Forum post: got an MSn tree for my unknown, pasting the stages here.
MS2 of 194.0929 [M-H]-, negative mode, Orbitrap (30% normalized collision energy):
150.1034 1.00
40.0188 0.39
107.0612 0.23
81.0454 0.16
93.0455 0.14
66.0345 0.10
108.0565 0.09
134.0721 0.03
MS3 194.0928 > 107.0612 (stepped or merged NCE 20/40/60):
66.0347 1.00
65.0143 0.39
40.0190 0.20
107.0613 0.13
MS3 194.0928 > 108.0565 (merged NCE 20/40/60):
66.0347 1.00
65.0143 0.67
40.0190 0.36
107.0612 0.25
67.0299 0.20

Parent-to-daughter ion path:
C9H12N3O2- -(C3H5NO2)-> C6H7N2-
C9H12N3O2- -(C4H6O2)-> C5H6N3-
1. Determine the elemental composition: C9H13N3O2
2. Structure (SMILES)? CN1CCCC1c1cc(C(=O)O)n[nH]1
3. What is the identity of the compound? 5-(1-methylpyrrolidin-2-yl)-1H-pyrazole-3-carboxylic acid
